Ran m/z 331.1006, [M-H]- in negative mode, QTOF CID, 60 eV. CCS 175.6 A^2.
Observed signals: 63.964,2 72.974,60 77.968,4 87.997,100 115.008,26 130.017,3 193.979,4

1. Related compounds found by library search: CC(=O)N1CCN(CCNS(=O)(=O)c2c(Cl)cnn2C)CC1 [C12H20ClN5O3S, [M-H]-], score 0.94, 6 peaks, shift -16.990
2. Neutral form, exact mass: 332.1074
3. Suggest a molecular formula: C13H21ClN4O2S
4. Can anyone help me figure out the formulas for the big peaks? 193.979 C4H5ClN3O2S-
5. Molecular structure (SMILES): Cn1ncc(Cl)c1S(=O)(=O)NC1CCN(C2CCCC2)C1
